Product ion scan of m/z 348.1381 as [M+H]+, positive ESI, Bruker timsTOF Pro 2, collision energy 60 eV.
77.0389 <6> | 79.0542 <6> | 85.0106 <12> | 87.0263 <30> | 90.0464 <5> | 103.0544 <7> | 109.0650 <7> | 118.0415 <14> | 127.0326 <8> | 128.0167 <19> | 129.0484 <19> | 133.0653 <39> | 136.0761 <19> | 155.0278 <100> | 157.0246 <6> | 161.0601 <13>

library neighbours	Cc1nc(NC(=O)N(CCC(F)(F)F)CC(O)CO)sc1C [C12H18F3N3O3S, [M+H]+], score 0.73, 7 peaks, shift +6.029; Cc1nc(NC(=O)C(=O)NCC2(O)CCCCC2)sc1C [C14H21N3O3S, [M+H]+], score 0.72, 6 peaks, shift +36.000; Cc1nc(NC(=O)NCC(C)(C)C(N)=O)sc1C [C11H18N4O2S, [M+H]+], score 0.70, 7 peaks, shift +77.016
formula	C17H21N3O3S
fragments	161.0601 C10H9O2+, 155.0278 C6H7N2OS+, 136.0761 C8H10NO+, 133.0653 C9H9O+, 129.0484 C5H9N2S+, 127.0326 C5H7N2S+, 109.0650 C7H9O+, 103.0544 C8H7+
groups	amide, methoxy, benzene ring, thiazole
smiles	COc1ccc(C(CC(=O)Nc2nc(C)c(C)s2)NC(C)=O)cc1
